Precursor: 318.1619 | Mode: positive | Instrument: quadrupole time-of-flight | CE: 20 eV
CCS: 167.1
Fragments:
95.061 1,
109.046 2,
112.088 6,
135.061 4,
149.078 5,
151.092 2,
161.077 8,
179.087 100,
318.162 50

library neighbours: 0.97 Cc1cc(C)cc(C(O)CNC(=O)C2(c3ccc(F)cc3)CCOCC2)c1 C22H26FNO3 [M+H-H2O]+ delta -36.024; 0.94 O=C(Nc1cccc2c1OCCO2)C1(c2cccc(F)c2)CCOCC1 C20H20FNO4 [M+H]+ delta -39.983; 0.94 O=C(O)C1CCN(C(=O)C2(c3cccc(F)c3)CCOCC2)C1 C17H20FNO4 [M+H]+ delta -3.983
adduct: [M+H]+
formula: C17H20FN3O2
diagnostic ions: 109.046 = fluorobenzyl
smiles: n1cc(CCNC(=O)C2(c3cccc(F)c3)CCOCC2)c[nH]1
name: 4-(3-fluorophenyl)-N-[2-(1H-pyrazol-4-yl)ethyl]oxane-4-carboxamide
